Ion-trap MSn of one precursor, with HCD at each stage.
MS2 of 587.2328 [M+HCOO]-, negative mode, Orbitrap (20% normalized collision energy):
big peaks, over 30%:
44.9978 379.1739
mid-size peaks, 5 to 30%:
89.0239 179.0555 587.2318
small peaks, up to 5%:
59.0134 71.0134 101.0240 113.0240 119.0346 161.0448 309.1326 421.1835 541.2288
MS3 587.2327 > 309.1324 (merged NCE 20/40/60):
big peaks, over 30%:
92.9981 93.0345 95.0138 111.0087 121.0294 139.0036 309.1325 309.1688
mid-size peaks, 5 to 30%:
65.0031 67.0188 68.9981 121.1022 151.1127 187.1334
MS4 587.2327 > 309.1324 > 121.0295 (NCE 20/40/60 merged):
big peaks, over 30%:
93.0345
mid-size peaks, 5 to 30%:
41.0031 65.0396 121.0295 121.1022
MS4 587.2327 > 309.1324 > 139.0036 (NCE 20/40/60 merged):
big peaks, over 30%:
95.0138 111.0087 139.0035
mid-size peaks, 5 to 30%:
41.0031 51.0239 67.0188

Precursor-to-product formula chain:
C27H39O14- -(C11H18O8)-> C16H21O6- -(C9H16O4)-> C7H5O2-
C27H39O14- -(C11H18O8)-> C16H21O6- -(C10H18O2)-> C6H3O4-
1. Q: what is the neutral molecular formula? C26H38O12
2. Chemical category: Carbohydrates and carbohydrate conjugates
3. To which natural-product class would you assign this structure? Terpenoids / Monoterpenoids / Secoiridoid monoterpenoids
4. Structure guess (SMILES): OCC1OC(OC2OC=C3C(=O)OC4CC(C(C)CO)C(COC(=O)CC3C2=CC)C4C)C(O)C(O)C1O
5. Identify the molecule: Jasminin
6. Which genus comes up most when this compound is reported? Jasminum
